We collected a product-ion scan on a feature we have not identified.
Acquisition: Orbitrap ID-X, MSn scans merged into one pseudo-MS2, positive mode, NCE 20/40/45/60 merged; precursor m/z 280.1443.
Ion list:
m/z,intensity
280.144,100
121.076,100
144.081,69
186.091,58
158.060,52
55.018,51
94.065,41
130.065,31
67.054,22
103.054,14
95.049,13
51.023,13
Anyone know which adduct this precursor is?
[M+H]+
MolecularFormula:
C17H17N3O
Give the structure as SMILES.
Cn1cc(C(=O)C2CCc3nc[nH]c3C2)c2ccccc21
Can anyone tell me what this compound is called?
Ramosetron
